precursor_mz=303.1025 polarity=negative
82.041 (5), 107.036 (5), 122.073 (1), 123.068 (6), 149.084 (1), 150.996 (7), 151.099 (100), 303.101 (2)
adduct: [M-H]-
candidate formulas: C20H16O3 (-0.6 ppm), C15H17ClN4O (+2.3 ppm), C10H17FN6O2S (-6.6 ppm), C13H21O6P (+7.2 ppm); 52 CHNOPSFCl formulas within 10 ppm
formula: C15H17ClN4O
groups: amide; benzene ring; pyrrolidine; aryl chloride
smiles: Cc1nc(C2CCCN2C(=O)Cc2ccc(Cl)cc2)n[nH]1
instrument: Bruker timsTOF Pro 2
collision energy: stepped 20/40/60 eV
ccs: 173.0
